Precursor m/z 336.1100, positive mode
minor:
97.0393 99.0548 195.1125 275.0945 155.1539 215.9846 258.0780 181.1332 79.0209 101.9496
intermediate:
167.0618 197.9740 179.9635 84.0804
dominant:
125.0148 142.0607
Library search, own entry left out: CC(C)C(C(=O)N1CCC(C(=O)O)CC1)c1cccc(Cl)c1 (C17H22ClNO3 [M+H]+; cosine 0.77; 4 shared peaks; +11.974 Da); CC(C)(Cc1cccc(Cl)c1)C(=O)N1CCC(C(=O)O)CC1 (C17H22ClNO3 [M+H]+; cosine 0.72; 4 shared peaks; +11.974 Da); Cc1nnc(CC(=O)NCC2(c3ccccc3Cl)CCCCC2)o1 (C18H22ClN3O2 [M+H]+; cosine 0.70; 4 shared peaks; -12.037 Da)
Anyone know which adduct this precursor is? [M+H]+
Formula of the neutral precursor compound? C16H18ClN3O3
Product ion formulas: 167.0618 C10H12Cl+, 142.0607 C5H8N3O2+, 125.0148 C7H6Cl+
Structure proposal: CCCC(C(=O)NCc1cc(=O)[nH]c(=O)[nH]1)c1ccc(Cl)cc1
Instrument: Orbitrap ID-X
Collision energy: 30% (normalized)
